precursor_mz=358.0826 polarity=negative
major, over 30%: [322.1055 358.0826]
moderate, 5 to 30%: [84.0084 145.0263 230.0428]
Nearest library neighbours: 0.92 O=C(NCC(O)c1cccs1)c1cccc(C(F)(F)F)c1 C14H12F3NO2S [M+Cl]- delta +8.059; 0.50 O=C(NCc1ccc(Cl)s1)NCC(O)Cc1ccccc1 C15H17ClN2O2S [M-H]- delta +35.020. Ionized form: [M+Cl]-. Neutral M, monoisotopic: 323.1133. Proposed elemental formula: C17H16F3NO2. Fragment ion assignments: 322.1055 C17H15F3NO2-; 145.0263 C7H4F3-; 84.0084 C3H2NO2-. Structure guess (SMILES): O=C(NCC(O)Cc1ccccc1)c1cccc(C(F)(F)F)c1. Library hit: N-(2-hydroxy-3-phenylpropyl)-3-(trifluoromethyl)benzamide. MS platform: Orbitrap ID-X. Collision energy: stepped or merged NCE 15/20/60.
